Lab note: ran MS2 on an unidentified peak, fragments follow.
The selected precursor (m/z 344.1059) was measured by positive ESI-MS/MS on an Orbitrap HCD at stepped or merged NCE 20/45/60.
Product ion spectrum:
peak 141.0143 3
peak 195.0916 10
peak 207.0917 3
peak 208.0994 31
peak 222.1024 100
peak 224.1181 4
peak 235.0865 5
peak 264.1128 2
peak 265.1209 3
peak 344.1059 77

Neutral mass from [M+H]+: 344.1059 - 1.0073 = 343.0986 Da.
How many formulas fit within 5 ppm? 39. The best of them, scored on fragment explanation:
C17H17N3O3S -1.3 ppm, 98%
C11H18N7O2PS +1.7 ppm, 95%
C15H11F2N7O -2.0 ppm, 95%
C10H14FN9O2S +3.2 ppm, 95%
C17H15ClFN5 -4.0 ppm, 95%
The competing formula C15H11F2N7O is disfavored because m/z 224.1181, explained by C17H17N3O3S as C14H14N3+, is not a subformula ion of it.
Taking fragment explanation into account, C17H17N3O3S ranks highest (-1.3 ppm; RDBE 11).
Major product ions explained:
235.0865 C15H11N2O+, loss of C2H7NO2S
224.1181 C14H14N3+, loss of C3H4O3S
222.1024 C14H12N3+, loss of C3H6O3S
195.0916 C13H11N2+, loss of C4H7NO3S
Q: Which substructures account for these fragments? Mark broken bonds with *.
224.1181 *NCc1ccc(-n2cnc3ccccc32)cc1
222.1024 *NCc1ccc(-n2cnc3ccccc32)cc1
195.0916 *c1ccc(-n2cnc3ccccc32)cc1
Taken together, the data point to CS(=O)(=O)CC(=O)NCc1ccc(-n2cnc3ccccc32)cc1 (C17H17N3O3S).
